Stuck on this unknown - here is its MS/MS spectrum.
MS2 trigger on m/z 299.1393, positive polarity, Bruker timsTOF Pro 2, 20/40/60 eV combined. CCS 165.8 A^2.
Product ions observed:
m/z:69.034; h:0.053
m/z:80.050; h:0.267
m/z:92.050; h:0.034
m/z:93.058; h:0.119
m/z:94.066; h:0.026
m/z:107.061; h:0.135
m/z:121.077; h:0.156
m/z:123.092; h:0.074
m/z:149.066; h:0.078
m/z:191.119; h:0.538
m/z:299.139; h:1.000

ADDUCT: [M+H]+
FORMULA: C17H18N2O3
SMILES: c1cc(CN(C)C(=O)C2Oc3ccccc3OC2C)ccn1
